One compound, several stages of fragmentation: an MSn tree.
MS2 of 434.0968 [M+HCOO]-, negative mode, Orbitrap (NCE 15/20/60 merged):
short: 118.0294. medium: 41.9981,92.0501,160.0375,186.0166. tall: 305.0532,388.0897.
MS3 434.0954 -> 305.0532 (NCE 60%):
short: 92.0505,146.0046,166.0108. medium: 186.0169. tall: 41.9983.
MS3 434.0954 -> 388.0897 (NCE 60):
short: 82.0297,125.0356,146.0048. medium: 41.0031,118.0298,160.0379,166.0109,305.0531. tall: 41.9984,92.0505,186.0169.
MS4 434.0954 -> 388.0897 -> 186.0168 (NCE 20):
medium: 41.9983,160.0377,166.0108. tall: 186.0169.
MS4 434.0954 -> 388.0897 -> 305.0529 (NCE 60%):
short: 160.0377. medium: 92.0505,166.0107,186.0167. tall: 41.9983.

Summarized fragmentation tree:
C20H15F3N3O5- -(CH2O2)-> C19H13F3N3O3- -(C11H10N2O2)-> C8H3F3NO-
Formula	C19H14F3N3O3
Smiles	Cc1cc(C(=O)Nc2cccc(C(=O)Nc3cccc(C(F)(F)F)c3)c2)on1
